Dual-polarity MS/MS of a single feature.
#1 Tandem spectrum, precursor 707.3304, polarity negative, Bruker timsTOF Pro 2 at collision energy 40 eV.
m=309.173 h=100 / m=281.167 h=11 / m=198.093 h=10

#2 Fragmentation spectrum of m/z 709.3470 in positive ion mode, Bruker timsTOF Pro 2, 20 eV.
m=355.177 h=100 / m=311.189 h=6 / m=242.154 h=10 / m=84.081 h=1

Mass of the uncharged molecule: 354.1688 from 707.3304 as [2M-H]-, 354.1699 from 709.3470 as [2M+H]+.
1. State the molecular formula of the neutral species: C19H22N4O3
2. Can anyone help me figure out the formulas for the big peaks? from the [2M+H]+ precursor, 355.177 C19H23N4O3+; 311.189 C18H23N4O+; 242.154 C16H20NO+
3. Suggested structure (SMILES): Cc1cccc(C2CC2C(=O)N2CCCC(n3cc(C(=O)O)nn3)C2)c1
